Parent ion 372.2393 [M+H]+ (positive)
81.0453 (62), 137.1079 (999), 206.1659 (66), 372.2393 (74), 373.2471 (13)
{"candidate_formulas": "C20H29N5O2 (-0.3 ppm), C17H33ClF3N3 (+1.4 ppm), C17H35F2NO3S (+3.9 ppm), C14H34ClN5O4 (+5.6 ppm), C14H31F2N5O4 (-6.4 ppm); 29 CHNOPSFCl formulas within 10 ppm", "formula": "C20H29N5O2", "fragments": "206.1659 C12H20N3+; 137.1079 C8H13N2+; 81.0453 C4H5N2+", "smiles": "CC(=O)NCc1cc(OC2CCN(Cc3cnn(CC(C)C)c3)C2)ccn1", "instrument": "Bruker timsTOF Pro 2", "collision_energy": "20 eV", "ccs": "200.8"}
